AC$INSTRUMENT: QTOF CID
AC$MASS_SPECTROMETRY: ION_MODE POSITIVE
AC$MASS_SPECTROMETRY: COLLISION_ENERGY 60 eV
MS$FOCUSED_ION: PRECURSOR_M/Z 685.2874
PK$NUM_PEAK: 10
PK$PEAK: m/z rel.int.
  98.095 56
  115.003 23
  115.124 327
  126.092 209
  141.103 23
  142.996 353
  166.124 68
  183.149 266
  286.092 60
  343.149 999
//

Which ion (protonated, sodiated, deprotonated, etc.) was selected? [2M+H]+
What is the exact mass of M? 342.1413
What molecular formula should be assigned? C16H23FN2O3S
Main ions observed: 183.149 C10H19N2O+; 142.996 C6H4FOS+; 126.092 C7H12NO+; 115.124 C6H15N2+; 98.095 C6H12N+
Best-matching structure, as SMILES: CC1CN(C(=O)CC(C)S(=O)(=O)c2ccc(F)cc2)CC(C)N1
